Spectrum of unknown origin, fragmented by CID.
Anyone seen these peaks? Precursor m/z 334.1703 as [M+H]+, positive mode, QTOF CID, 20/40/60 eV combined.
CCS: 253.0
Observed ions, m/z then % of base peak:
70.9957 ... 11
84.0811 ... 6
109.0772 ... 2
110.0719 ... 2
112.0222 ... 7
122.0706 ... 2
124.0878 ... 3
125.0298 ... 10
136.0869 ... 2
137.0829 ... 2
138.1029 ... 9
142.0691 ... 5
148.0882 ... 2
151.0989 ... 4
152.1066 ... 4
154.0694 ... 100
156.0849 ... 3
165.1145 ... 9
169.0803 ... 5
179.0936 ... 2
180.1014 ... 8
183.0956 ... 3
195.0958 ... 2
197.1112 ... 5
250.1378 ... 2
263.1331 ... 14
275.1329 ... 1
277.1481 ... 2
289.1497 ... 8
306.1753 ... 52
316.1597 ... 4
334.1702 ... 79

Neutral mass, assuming [M+H]+: 334.1703 - 1.0073 = 333.1630 Da.
A 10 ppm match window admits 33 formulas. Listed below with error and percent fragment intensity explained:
C13H24FN5O2S -1.4 ppm, 94%
C10H22F3N5O4 +1.9 ppm, 71%
C16H23N5OS +2.1 ppm, 99%
C14H28N3O2PS -2.9 ppm, 93%
C15H27NO5S +6.1 ppm, 89%
Most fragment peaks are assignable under C16H23N5OS, so it is kept (+2.1 ppm, RDBE 8).
Working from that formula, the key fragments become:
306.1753 C15H24N5S+, loss of carbon monoxide (CO)
165.1145 C8H13N4+, loss of C8H11NOS
154.0694 C8H12NS+, loss of C8H12N4O
138.1029 C7H12N3+, loss of C9H12N2OS
125.0298 C6H7NS+, loss of C10H17N4O
Substructures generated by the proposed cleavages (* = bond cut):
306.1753 *CN(CCN(*)c1cnn(C)c1)Cc1csc(CCCC)n1
154.0694 *Cc1csc(CCCC)n1
Result: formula C16H23N5OS, SMILES CCCCc1nc(CN2CCN(c3cnn(C)c3)C(=O)C2)cs1
